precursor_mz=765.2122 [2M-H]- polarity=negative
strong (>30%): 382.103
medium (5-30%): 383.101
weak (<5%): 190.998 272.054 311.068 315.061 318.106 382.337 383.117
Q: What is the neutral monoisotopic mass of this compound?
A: 383.1093
Q: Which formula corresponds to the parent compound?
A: C17H16F3N3O4
Q: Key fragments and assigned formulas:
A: 272.054 C12H9F3NO3-
Q: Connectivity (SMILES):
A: COC1CC(c2nc(C3CC3)no2)N(C(=O)c2cc(F)c(F)c(O)c2F)C1
Q: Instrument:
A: Bruker timsTOF Pro 2
Q: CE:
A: 40 eV
Q: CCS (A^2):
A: 255.1
